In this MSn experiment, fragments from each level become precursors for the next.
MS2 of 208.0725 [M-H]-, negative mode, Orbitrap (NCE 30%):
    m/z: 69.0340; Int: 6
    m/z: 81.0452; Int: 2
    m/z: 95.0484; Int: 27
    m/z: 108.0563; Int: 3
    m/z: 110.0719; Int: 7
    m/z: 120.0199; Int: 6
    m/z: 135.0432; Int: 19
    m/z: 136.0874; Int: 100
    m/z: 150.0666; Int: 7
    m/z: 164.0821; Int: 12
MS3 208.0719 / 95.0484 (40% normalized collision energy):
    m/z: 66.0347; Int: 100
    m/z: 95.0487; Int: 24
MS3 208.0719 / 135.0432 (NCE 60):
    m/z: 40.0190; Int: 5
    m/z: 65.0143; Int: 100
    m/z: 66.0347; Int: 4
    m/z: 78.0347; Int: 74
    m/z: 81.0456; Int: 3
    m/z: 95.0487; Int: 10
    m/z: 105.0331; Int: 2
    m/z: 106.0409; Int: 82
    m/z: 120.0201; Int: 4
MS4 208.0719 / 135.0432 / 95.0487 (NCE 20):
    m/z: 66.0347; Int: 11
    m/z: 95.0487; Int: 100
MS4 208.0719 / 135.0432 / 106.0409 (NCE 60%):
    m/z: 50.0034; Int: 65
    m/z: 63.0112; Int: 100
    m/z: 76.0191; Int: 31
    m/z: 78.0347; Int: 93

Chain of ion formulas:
C9H10N3O3-, minus C5H5O3 gives C4H5N3-
C9H10N3O3-, minus C3H5O2 gives C6H5N3O-, minus C2O gives C4H5N3-
C9H10N3O3-, minus C3H5O2 gives C6H5N3O-, minus CHO gives C5H4N3-
FORMULA	C9H11N3O3
SMILES	Cc1cc2n(n1)CCC(=O)N2CC(=O)O
